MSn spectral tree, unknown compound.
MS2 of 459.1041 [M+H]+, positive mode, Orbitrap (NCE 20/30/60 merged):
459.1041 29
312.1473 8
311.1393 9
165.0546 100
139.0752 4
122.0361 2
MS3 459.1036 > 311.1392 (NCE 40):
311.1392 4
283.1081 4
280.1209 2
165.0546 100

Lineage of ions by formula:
C22H23N2O5S2+ -(C4H4O2S2)-> C18H19N2O3+
Proposed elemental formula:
C22H22N2O5S2
Which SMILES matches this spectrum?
COc1ccc(C(=O)Nc2ccc3c(c2)N(S(=O)(=O)c2cccs2)CCC3)c(OC)c1
